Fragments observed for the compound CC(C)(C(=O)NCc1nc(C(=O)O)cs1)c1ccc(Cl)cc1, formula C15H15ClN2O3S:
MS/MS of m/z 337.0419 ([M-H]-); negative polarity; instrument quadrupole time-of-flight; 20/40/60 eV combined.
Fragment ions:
above 30% of base peak: 252.0264	293.0523 [C14H14ClN2OS-]. 5-30%: 70.9845	71.9920	112.0098 [C4H4N2S-]	223.0105	237.0028. below 5%: 140.0039.
CCS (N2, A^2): 179.5
